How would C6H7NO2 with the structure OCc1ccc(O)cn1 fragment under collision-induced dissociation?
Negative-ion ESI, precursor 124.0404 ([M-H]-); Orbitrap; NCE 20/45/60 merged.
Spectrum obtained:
strong (>30%): 124.0401 [C6H6NO2-] 96.0452 [C5H6NO-]
weak (<5%): 106.0296 [C6H4NO-] 51.0237 94.0295 [C5H4NO-] 78.0346 [C5H4N-] 64.0189 [C4H2N-]
